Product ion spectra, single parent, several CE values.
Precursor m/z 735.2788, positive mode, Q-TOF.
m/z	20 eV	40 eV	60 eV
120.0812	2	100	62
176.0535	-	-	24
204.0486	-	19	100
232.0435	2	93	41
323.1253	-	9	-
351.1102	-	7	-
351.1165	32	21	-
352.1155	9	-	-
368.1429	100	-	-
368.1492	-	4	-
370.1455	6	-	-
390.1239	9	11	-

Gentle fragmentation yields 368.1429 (C20H22N3O2S+) as the main ion, while stronger fragmentation makes 204.0486 (C11H10NOS+) the main ion.
1. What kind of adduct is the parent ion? [2M+H]+
2. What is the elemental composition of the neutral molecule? C20H21N3O2S
3. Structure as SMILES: Cc1sc(=O)n(CC(=O)N(C)c2ccc(CN)cc2)c1-c1ccccc1
